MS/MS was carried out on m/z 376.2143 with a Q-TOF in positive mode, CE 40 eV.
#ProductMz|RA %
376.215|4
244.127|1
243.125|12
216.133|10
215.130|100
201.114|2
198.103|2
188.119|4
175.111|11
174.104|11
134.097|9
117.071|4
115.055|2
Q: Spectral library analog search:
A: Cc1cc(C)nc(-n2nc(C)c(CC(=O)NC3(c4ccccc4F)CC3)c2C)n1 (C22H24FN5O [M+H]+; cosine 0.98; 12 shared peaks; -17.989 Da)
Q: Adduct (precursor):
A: [M+H]+
Q: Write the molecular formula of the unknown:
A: C22H25N5O
Q: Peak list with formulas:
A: 243.125 C13H15N4O+; 215.130 C12H15N4+; 174.104 C10H12N3+; 134.097 C9H12N+; 117.071 C9H9+
Q: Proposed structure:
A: Cc1cc(C)nc(-n2nc(C)c(CC(=O)NC3(c4ccccc4)CC3)c2C)n1
